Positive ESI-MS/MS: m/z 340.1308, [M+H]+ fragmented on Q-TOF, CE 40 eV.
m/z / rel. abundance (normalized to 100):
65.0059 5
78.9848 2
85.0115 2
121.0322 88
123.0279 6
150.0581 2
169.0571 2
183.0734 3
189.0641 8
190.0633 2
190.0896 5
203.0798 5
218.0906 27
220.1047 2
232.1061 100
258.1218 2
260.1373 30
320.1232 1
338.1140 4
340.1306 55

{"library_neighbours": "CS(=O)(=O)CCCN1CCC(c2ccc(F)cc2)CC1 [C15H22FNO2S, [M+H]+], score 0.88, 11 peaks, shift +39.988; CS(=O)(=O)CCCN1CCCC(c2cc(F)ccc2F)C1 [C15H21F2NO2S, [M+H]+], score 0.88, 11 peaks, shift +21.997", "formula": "C13H20F3N3O2S", "precursor_ion": "C13H21F3N3O2S+", "fragments": "260.1373 C12H17F3N3+; 232.1061 C10H13F3N3+; 121.0322 C4H9O2S+", "rdbe": "4", "smiles": "C(CCS(C)(=O)=O)N1CCCC(c2cc(C(F)(F)F)[nH]n2)C1"}
